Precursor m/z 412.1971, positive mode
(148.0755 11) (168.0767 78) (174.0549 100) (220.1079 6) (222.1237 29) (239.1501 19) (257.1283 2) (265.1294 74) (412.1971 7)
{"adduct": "[M+H]+", "formula": "C21H25N5O4", "fragments": "265.1294 C12H17N4O3+; 239.1501 C11H19N4O2+; 222.1237 C11H16N3O2+; 220.1079 C11H14N3O2+; 174.0549 C10H8NO2+; 168.0767 C7H10N3O2+; 148.0755 C9H10NO+", "smiles": "COc1ccc2cc(C(=O)NC3CCN(c4cn(C)c(=O)n(C)c4=O)CC3)[nH]c2c1", "instrument": "Orbitrap ID-X", "collision_energy": "NCE 30%"}
